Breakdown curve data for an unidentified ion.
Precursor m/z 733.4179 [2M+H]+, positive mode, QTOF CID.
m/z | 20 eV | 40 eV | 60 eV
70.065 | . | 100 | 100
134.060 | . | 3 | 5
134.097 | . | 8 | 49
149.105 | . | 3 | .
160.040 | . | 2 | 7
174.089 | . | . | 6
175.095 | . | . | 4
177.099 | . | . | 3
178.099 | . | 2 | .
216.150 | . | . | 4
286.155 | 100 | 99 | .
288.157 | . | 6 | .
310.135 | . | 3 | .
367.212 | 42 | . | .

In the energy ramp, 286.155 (C16H20N3O2+) starts as the base peak and 70.065 (C4H8N+) ends as it.
Peak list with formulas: 367.212 C21H27N4O2+; 286.155 C16H20N3O2+; 134.097 C9H12N+; 70.065 C4H8N+
Composition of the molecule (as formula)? C21H26N4O2
What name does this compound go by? N-{[3-(cyclopropylcarbamoyl)phenyl]methyl}-2-(1-methyl-1H-pyrrol-2-yl)pyrrolidine-1-carboxamide
Proposed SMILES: N1(C(=O)NCc2cccc(C(=O)NC3CC3)c2)CCCC1c1cccn1C
